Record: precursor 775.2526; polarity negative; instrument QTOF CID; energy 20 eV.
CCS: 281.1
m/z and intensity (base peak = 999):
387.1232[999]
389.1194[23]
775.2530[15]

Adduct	[2M-H]-
Formula	C19H21ClN4O3
